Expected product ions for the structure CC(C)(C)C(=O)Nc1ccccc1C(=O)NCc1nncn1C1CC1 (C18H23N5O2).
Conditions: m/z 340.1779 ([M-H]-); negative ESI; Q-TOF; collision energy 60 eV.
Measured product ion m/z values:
-----
201.103  1.00
176.108  0.34
92.050  0.33
81.047  0.23
145.041  0.05
219.114  0.04
68.026  0.04
97.053  0.04
-----
CCS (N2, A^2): 179.5
